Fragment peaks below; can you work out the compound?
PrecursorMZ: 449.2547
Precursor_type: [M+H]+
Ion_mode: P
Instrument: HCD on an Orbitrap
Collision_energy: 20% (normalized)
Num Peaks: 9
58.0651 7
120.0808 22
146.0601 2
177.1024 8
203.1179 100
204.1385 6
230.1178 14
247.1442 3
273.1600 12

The [M+H]+ assignment implies a neutral mass of 449.2547 - 1.0073 = 448.2474 Da.
The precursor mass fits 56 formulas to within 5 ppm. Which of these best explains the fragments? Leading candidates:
C26H32N4O3 0.0 ppm, 100%
C21H33ClN8O +1.9 ppm, 100%
C20H33N8O2P +2.3 ppm, 100%
C23H33FN4O4 -2.6 ppm, 100%
C19H29FN10O2 +3.4 ppm, 100%
Fragment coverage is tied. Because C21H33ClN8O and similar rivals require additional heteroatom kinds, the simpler C26H32N4O3 is chosen (0.0 ppm; RDBE 13).
Explaining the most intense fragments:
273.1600 C16H21N2O2+, loss of C10H12N2O
247.1442 C14H19N2O2+, loss of C12H14N2O
230.1178 C14H16NO2+, loss of C12H17N3O
204.1385 C13H18NO+, loss of C13H15N3O2
203.1179 C12H15N2O+, loss of C14H18N2O2
177.1024 C10H13N2O+, loss of C16H20N2O2
120.0808 C8H10N+, loss of C18H23N3O3
58.0651 C3H8N+, loss of C23H25N3O3
Fragment-to-structure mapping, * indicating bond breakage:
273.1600 *C(C)NC(=O)N1CC(c2ccccc2)C2COCCC21
247.1442 *NC(=O)N1CC(c2ccccc2)C2COCCC21
230.1178 *C(=O)N1CC(c2ccccc2)C2COCCC21
204.1385 *N1CC(c2ccccc2)C2COCCC21
This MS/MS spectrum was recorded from CC(NC(=O)N1CC(c2ccccc2)C2COCCC21)c1ccc(NC(=O)NC2CC2)cc1, which has the formula C26H32N4O3.
